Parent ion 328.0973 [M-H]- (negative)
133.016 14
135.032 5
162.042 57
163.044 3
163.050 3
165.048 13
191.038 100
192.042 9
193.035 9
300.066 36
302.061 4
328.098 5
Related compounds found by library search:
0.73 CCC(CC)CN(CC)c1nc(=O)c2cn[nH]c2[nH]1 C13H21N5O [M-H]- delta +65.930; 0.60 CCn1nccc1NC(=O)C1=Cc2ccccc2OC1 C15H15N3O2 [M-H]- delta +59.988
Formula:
C16H16ClN5O
Top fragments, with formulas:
300.066 C14H11ClN5O-; 162.042 C6H4N5O-; 133.016 C5HN4O-
Putative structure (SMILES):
n1c(NCC2(c3cccc(Cl)c3)CCC2)[nH]c2[nH]ncc2c1=O
Instrument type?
Bruker timsTOF Pro 2
Collision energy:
40 eV
Collision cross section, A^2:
181.8
